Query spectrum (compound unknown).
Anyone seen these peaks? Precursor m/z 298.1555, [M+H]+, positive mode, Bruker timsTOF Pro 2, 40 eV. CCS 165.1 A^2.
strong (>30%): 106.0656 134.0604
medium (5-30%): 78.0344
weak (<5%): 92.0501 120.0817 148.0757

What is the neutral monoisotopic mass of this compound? 297.1477. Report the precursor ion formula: C17H20N3O2+. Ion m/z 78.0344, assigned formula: C5H4N+. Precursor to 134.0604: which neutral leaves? C9H12N2O. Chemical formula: C17H19N3O2. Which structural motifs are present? amide; pyridine. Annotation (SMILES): O=C(CCc1ccccn1)NC1CCOC1c1cccnc1.
